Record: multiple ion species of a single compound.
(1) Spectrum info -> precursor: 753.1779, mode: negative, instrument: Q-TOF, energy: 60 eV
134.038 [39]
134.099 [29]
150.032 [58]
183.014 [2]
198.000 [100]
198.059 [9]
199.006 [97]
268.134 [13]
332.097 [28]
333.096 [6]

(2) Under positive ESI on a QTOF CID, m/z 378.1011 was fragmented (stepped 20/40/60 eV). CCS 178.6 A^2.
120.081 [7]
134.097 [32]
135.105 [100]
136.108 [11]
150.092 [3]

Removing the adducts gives 377.0926 from 753.1779 as [2M-H]-; 377.0938 from 378.1011 as [M+H]+.
formula	C18H19NO6S
fragments	from the [2M-H]- precursor, 332.097 C17H18NO4S-, 199.006 C8H7O4S-, 150.032 C8H6O3-, 134.099 C9H12N-, 134.038 C8H6O2-
smiles	Cc1cc(C)cc(N(C)S(=O)(=O)c2cc3c(c(C(=O)O)c2)OCCO3)c1
name	7-[(3,5-dimethylphenyl)(methyl)sulfamoyl]-2,3-dihydro-1,4-benzodioxine-5-carboxylic acid
